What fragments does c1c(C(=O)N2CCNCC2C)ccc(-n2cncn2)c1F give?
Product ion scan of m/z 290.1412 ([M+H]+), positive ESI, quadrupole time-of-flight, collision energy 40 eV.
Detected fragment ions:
s > 30 %:
108.0253; 163.0309; 190.0421
m 5–30 %:
135.0363; 136.0201
w ≤ 5 %:
162.0467; 233.0844; 290.1417
Collision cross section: 198.7
